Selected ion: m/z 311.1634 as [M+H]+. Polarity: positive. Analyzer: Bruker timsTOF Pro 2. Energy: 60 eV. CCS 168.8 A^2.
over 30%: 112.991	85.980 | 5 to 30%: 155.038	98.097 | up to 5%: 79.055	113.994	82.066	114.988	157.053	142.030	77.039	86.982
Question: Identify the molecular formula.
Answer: C15H23ClN4O
Question: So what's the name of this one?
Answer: ({1-[5-chloro-2-(propan-2-yl)pyrimidine-4-carbonyl]piperidin-4-yl}methyl)(methyl)amine
Question: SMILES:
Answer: CNCC1CCN(C(=O)c2nc(C(C)C)ncc2Cl)CC1
